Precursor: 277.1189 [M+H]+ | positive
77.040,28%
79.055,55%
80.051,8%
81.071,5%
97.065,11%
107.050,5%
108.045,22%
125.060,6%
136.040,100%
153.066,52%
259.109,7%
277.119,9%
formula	C14H16N2O4
precursor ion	C14H17N2O4+
smiles	O=C(NC1CC(C(=O)O)C2CC12)c1ncoc1C1CC1
instrument	Bruker timsTOF Pro 2
collision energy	stepped 20/40/60 eV
ccs	158.9
